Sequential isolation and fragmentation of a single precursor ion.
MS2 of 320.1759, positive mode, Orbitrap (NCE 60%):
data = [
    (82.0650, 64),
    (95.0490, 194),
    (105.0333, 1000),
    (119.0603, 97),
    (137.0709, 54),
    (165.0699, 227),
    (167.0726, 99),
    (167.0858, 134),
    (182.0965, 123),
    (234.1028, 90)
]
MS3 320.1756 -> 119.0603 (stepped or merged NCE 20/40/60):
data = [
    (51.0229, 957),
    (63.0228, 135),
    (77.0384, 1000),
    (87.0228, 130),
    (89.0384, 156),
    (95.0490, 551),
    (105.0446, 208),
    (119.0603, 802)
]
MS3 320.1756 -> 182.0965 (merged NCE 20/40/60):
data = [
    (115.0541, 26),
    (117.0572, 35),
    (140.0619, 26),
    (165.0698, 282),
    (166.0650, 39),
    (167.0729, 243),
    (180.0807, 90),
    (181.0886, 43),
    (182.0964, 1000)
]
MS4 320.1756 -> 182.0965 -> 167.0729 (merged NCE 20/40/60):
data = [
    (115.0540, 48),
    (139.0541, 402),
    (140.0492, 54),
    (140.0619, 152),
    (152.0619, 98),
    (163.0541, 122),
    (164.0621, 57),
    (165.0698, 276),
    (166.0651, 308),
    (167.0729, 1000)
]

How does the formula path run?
C20H22N3O+ -(C13H15NO)-> C7H7N2+
C20H22N3O+ -(C7H10N2O)-> C13H12N+ -(CH3)-> C12H9N+
ADDUCT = [M+H]+
FORMULA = C20H21N3O
SMILES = O=C(NNC1=NC2(CCCC2)Cc2ccccc21)c1ccccc1
NAME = 5-bromo-N'-[3,4-dihydrospiro(isoquinoline-3,1'-cyclopentane)-1-yl]benzohydrazide
